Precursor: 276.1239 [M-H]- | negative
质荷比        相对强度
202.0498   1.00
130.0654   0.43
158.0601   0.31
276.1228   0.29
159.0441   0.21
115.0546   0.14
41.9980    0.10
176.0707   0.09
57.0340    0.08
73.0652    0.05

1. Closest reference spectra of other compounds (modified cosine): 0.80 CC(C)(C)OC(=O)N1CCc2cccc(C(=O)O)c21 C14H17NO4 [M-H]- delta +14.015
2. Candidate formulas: C13H21F2NOS (-0.1 ppm), C15H19NO4 (-0.8 ppm), C8H19N7O2S (-3.3 ppm); 9 CHNOPSFCl formulas within 5 ppm
3. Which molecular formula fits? C15H19NO4
4. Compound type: Organoheterocyclic compounds / Tetrahydroisoquinolines
5. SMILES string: CC(C)(C)OC(=O)N1Cc2ccccc2CC1C(=O)O
6. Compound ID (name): Boc-D-Tic-OH
7. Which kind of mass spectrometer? Orbitrap ID-X
8. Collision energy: merged NCE 20/30/60
